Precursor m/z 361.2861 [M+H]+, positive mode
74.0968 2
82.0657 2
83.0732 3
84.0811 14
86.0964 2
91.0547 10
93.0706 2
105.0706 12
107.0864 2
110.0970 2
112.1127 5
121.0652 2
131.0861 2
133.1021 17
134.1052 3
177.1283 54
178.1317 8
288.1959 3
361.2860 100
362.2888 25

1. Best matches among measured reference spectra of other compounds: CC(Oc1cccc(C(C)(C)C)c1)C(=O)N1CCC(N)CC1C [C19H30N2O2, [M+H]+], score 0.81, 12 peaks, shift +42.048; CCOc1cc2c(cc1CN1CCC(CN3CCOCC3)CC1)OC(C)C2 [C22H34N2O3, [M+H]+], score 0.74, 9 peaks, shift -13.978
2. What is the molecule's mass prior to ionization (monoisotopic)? 360.2777
3. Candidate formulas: C20H41O3P (-1.4 ppm), C22H36N2O2 (+3.2 ppm), C17H37ClN6 (+5.6 ppm); 11 CHNOPSFCl formulas within 10 ppm
4. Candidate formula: C22H36N2O2
5. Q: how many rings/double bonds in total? 6
6. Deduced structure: CCN(CC)C1CCN(C(=O)C(C)Oc2cccc(C(C)(C)C)c2)CC1
7. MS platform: Bruker timsTOF Pro 2
8. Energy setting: stepped 20/40/60 eV
9. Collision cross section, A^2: 188.9
